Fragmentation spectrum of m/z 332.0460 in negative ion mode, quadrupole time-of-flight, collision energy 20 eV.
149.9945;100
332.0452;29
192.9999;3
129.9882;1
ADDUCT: [M-H]-
CANDIDATE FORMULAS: C11H13F2N5OS2 (+1.0 ppm), C15H12ClF4NO (-3.2 ppm), C9H13F2NO10 (+7.6 ppm); 85 CHNOPSFCl formulas within 10 ppm
FORMULA: C11H13F2N5OS2
FRAGMENTS: 149.9945 C3H2F2N3S-
RDBE: 7
GROUPS: urea; thiazole
NAME: 3-[5-(difluoromethyl)-1,3,4-thiadiazol-2-yl]-1-[2-(5-methyl-1,3-thiazol-2-yl)propyl]urea
SMILES: Cc1cnc(C(C)CNC(=O)Nc2nnc(C(F)F)s2)s1
